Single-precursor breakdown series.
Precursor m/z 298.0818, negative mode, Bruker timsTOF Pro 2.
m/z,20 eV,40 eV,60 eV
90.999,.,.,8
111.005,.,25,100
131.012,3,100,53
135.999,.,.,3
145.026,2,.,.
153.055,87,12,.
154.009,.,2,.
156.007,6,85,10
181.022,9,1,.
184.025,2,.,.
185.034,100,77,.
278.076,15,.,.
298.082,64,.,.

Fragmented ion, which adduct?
[M-H]-
What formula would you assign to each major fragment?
278.076 C13H10F2N3O2-, 131.012 C6H2F3-, 111.005 C6HF2-
Top-ranked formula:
C13H12F3N3O2
Name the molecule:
5-(oxolan-2-yl)-N-[(3,4,5-trifluorophenyl)methyl]-1,3,4-oxadiazol-2-amine
Translate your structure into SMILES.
n1nc(C2CCCO2)oc1NCc1cc(F)c(F)c(F)c1
